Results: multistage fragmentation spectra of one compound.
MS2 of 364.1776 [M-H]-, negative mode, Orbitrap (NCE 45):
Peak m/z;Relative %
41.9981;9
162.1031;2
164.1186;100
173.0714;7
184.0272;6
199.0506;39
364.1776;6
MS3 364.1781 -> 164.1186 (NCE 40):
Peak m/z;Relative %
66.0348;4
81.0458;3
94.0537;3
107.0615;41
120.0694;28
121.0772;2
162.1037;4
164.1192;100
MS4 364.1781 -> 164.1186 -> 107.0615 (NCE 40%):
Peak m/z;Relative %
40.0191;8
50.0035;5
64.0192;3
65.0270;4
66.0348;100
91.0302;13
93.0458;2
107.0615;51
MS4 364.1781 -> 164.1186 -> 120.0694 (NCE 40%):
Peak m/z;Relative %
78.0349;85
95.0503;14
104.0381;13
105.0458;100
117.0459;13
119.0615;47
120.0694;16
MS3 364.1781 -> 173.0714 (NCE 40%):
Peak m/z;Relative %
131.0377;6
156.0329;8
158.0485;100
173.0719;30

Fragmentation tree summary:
C20H22N5O2- -(C11H8N2O2)-> C9H14N3- -(C3H7N)-> C6H7N2-
C20H22N5O2- -(C11H8N2O2)-> C9H14N3- -(C2H6N)-> C7H8N2-
C20H22N5O2- -(C10H13N3O)-> C10H9N2O-
Q: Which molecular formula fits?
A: C20H23N5O2
Q: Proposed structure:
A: Cc1[nH]ncc1C1CCN(C(=O)Nc2ccc3ccc(=O)n(C)c3c2)CC1
